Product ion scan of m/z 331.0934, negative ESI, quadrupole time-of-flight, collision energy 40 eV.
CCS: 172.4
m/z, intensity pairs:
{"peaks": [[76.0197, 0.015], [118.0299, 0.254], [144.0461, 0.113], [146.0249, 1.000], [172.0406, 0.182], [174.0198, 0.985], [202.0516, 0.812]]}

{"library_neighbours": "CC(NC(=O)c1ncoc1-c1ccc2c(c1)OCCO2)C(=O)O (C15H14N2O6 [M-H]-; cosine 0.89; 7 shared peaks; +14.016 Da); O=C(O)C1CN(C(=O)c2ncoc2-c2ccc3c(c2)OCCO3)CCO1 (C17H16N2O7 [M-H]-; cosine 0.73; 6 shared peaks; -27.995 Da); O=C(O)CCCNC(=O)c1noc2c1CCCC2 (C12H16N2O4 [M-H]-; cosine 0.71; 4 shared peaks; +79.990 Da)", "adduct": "[M-H]-", "candidate_formulas": "C16H16N2O6 (-0.5 ppm), C8H18ClFN6O5 (-1.3 ppm), C17H14F6 (+2.1 ppm), C10H17N6O5P (+2.6 ppm), C14H15F3N2O4 (+6.9 ppm); 80 CHNOPSFCl formulas within 10 ppm", "formula": "C16H16N2O6", "fragments": "202.0516 C11H8NO3-; 174.0198 C9H4NO3-; 172.0406 C10H6NO2-; 146.0249 C8H4NO2-; 144.0461 C9H6NO-", "groups": "carboxylic acid, amide, benzene ring", "smiles": "CN(CCC(=O)O)C(=O)c1ncoc1-c1ccc2c(c1)OCCO2"}
